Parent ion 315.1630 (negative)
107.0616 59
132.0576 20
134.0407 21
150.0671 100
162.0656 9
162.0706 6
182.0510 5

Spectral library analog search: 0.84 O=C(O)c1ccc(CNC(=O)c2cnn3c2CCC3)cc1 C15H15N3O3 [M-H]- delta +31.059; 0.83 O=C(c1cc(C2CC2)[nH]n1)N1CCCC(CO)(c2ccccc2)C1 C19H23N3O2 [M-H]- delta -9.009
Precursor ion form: [M-H]-
Which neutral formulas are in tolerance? C17H21FN4O (+1.1 ppm), C16H25FO5 (+5.3 ppm), C19H24O4 (+8.9 ppm); 26 CHNOPSFCl formulas within 10 ppm
Anyone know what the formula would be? C17H21FN4O
Loss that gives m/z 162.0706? C7H11N3O
Which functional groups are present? amide, tertiary amine, benzene ring, pyrazole, aryl fluoride
SMILES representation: CN(C)C(CNC(=O)c1cc(C2CC2)[nH]n1)c1cccc(F)c1
Instrument: Bruker timsTOF Pro 2
Which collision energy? 40 eV
CCS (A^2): 184.9
